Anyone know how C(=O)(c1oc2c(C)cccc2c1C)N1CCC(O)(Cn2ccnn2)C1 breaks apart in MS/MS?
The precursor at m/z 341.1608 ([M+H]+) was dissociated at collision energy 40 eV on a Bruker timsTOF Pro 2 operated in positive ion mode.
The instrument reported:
mz 173.061, y 100, annotation C11H9O2+; mz 117.070, y 9, annotation C9H9+; mz 115.055, y 7, annotation C9H7+; mz 91.055, y 2
